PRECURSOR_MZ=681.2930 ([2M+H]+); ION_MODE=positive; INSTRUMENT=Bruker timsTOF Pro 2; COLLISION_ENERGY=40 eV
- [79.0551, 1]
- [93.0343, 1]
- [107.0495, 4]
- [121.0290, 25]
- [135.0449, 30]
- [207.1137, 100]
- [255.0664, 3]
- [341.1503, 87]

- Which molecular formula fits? C19H20N2O4
- Identify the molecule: 3-{4-[2-(furan-2-yl)cyclopropanecarbonyl]piperazine-1-carbonyl}phenol
- Enter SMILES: O=C(c1cccc(O)c1)N1CCN(C(=O)C2CC2c2ccco2)CC1
